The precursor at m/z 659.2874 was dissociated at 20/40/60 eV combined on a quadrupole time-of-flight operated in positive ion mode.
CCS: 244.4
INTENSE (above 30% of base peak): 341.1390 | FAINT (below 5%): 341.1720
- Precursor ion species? [2M+Na]+
- State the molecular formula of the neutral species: C16H19FN4O2
